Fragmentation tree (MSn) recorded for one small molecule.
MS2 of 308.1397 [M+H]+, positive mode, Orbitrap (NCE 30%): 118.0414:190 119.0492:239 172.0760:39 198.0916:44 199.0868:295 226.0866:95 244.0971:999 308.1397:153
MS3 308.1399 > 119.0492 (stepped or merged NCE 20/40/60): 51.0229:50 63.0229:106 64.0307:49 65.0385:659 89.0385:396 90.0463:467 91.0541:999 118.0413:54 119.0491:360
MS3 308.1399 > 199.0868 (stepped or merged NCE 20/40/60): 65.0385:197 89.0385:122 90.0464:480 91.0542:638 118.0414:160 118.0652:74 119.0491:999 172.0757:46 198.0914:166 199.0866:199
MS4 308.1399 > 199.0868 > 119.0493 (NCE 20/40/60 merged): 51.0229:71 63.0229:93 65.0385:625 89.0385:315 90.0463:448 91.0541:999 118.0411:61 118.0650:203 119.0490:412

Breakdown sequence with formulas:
C18H18N3O2+ -(C10H11N3O)-> C8H7O+
C18H18N3O2+ -(C6H7NO)-> C12H11N2O+ -(C4H4N2)-> C8H7O+
Question: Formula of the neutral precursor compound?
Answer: C18H17N3O2
Question: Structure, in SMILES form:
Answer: Cc1ccc(OCc2cccc(C(=O)N3CC(C#N)C3)c2)cn1
